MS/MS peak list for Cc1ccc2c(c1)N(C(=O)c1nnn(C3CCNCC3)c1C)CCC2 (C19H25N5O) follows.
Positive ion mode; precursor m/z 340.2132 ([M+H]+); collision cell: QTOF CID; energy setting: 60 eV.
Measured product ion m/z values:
| mass | Height % |
| ---: | ---: |
| 160.077 | 100 |
| 173.085 | 79 |
| 84.081 | 64 |
| 147.068 | 59 |
| 132.082 | 57 |
| 188.107 | 49 |
| 146.061 | 45 |
| 199.124 | 25 |
| 144.082 | 22 |
| 131.073 | 21 |
| 172.075 | 20 |
| 82.066 | 20 |
CCS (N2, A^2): 183.6
